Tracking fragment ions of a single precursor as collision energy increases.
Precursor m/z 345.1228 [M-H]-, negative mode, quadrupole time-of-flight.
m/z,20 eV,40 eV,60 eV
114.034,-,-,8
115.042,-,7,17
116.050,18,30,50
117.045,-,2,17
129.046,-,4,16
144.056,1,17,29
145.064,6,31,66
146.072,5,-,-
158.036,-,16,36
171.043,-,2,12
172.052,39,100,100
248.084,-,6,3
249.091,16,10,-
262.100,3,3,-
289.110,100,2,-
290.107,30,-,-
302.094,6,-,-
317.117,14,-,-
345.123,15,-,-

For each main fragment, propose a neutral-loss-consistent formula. 172.052 C9H6N3O-, 144.056 C8H6N3-, 129.046 C8H5N2-, 116.050 C8H6N-, 115.042 C8H5N-
Which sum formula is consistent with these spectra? C17H14N8O
Can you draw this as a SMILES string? Cc1cc(NC(=O)c2ccc(-n3ccnn3)cc2)ccc1-n1cnnn1
